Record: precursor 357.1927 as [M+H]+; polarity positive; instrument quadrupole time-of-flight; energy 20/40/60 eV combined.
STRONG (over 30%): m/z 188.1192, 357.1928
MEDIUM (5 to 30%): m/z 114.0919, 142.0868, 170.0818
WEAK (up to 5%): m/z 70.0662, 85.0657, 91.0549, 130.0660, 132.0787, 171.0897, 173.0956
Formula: C19H24N4O3
Smiles: Cc1ccccc1-c1cc(NC(=O)CN2CCCCC(O)C2=O)n(C)n1
